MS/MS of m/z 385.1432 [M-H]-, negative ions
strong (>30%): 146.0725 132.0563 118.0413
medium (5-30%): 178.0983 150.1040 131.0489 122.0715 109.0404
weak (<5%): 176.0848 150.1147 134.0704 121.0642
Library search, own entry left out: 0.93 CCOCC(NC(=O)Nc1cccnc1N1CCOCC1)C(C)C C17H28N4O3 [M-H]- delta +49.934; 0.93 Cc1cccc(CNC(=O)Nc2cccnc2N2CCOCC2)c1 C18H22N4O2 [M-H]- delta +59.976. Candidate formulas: C20H23ClN4O2 (-1.2 ppm), C17H23FN2O7 (+4.0 ppm), C19H28Cl2N2O2 (-6.0 ppm); 115 CHNOPSFCl formulas within 10 ppm. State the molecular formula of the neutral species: C20H23ClN4O2. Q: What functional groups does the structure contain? urea; benzene ring; pyridine; morpholine; aryl chloride. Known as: 3-[(4-chlorophenyl)(cyclopropyl)methyl]-1-[2-(morpholin-4-yl)pyridin-3-yl]urea. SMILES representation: O=C(Nc1cccnc1N1CCOCC1)NC(c1ccc(Cl)cc1)C1CC1. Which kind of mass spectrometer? Bruker timsTOF Pro 2. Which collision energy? 40 eV. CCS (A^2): 205.6.
